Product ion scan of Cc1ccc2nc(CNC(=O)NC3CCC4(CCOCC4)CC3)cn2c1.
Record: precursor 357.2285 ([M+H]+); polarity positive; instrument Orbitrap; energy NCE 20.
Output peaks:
145.0759 <8> C9H9N2+
162.1024 <100> C9H12N3+
188.0817 <14> C10H10N3O+
357.2277 <17> C20H29N4O2+
